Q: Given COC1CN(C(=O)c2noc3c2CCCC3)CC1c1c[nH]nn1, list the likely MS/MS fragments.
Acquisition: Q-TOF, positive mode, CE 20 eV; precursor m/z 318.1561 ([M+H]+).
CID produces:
LARGE (> 30 %): m/z 318.156 [C15H20N5O3+]
MEDIUM (5–30 %): m/z 80.050 [C5H6N+] 92.050 [C6H6N+] 107.061 [C6H7N2+] 112.076 [C6H10NO+] 122.062 [C7H8NO+] 124.076 [C7H10NO+] 135.055 [C7H7N2O+] 150.056 [C8H8NO2+] 195.089 [C8H11N4O2+] 258.125
